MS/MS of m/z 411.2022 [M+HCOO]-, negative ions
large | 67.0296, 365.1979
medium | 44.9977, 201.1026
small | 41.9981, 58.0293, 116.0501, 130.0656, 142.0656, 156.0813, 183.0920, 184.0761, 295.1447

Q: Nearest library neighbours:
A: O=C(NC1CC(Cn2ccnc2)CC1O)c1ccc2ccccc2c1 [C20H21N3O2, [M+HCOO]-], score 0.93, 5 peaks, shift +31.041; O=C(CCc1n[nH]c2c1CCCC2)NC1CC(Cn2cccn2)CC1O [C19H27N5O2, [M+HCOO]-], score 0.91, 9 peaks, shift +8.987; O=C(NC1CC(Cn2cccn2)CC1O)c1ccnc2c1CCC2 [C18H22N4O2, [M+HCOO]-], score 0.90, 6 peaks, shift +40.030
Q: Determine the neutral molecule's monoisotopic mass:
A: 366.2056
Q: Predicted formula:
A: C21H26N4O2
Q: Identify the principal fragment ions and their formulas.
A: 365.1979 C21H25N4O2-; 201.1026 C12H13N2O-; 184.0761 C12H10NO-; 142.0656 C10H8N-; 67.0296 C3H3N2-
Q: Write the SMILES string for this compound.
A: O=C(CCCc1c[nH]c2ccccc12)NC1CC(Cn2ccnc2)CC1O
Q: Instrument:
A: Orbitrap ID-X
Q: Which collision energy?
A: NCE 15/20/60 merged
